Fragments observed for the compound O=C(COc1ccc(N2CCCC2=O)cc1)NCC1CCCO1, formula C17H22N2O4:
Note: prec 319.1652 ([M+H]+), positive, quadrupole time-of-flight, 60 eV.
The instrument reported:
peak_list = [(69.0333, 14, "C4H5O+"), (77.0385, 8, "C6H5+"), (84.0568, 7, "C5H8O+"), (94.0415, 8, "C6H6O+"), (104.0500, 17, "C7H6N+"), (106.0652, 11, "C7H8N+"), (115.0546, 8, "C9H7+"), (117.0581, 14, "C8H7N+"), (122.0605, 100, "C7H8NO+"), (132.0446, 13, "C8H6NO+"), (132.0806, 9, "C9H10N+"), (160.0760, 33, "C10H10NO+"), (162.0917, 15, "C10H12NO+"), (178.0861, 7, "C10H12NO2+"), (190.0866, 7, "C11H12NO2+")]
Collision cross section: 172.3
